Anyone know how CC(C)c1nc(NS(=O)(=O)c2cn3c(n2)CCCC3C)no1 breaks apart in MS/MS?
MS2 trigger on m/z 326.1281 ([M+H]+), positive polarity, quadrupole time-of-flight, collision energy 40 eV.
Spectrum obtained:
69.070:2[C5H9+] 79.055:4 96.081:100 108.082:3 123.092:2[C7H11N2+] 135.092:35[C8H11N2+] 151.087:34 155.064:8[C7H11N2S+] 199.054:23[C8H11N2O2S+]
CCS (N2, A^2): 178.4
